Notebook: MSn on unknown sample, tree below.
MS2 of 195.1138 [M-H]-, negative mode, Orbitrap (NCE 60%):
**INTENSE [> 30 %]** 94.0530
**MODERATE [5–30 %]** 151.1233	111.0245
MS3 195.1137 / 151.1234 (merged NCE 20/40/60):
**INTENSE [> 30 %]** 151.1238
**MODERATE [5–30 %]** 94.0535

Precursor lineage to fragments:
C10H15N2O2-, minus CO2 gives C9H15N2-
- Proposed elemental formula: C10H16N2O2
- What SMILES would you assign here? CC(C)(C)Cc1cn[nH]c1CC(=O)O
